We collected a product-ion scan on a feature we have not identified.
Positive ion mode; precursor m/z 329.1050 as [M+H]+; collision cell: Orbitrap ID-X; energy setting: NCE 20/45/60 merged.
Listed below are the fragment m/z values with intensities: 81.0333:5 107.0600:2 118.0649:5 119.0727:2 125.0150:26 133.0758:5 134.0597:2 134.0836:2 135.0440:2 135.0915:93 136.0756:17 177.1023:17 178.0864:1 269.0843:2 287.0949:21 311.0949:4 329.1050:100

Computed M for [M+H]+: 329.1050 - 1.0073 = 328.0977
Accurate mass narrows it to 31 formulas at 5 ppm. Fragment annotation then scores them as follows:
C17H17N2O3P +0.1 ppm, 100%
C18H17ClN2O2 -0.4 ppm, 100%
C14H18FN2O4P -3.3 ppm, 100%
C18H17ClN2O2 or C17H17N2O3P? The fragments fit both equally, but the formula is C18H17ClN2O2 (-0.4 ppm, RDBE 11).
Can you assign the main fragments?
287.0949 C16H16ClN2O+, loss of ketene (C2H2O)
177.1023 C10H13N2O+, loss of C8H5ClO
136.0756 C8H10NO+, loss of C10H8ClNO
135.0915 C8H11N2+, loss of C10H7ClO2
125.0150 C7H6Cl+, loss of C11H12N2O2; chlorobenzyl
The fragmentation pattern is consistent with CC(=O)N1CCc2ccc(NC(=O)Cc3ccc(Cl)cc3)cc21, formula C18H17ClN2O2.
